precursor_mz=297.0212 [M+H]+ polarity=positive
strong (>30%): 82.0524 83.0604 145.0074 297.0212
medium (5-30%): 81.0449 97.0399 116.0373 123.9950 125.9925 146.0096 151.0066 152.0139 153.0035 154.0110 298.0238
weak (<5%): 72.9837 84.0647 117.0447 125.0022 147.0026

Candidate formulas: C11H15Cl2O3P (+1.1 ppm), C11H9ClN4O2S (+1.5 ppm), C13H9FO5S (-5.2 ppm), C7H15Cl2FN2O3S (-8.5 ppm); 73 CHNOPSFCl formulas within 10 ppm. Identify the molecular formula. C11H9ClN4O2S. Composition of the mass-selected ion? C11H10ClN4O2S+. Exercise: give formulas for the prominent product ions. 145.0074 C4H5N2O2S+; 123.9950 C6H3ClN+; 116.0373 C7H4N2+; 83.0604 C4H7N2+; 82.0524 C4H6N2+; 81.0449 C4H5N2+. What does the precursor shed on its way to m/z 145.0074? C7H5ClN2. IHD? 9. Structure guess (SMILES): Cn1cc(S(=O)(=O)Nc2cc(Cl)ccc2C#N)cn1. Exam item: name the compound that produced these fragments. N-(5-chloro-2-cyanophenyl)-1-methyl-1H-pyrazole-4-sulfonamide. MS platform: Bruker timsTOF Pro 2. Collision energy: 20/40/60 eV combined. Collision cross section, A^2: 164.2.
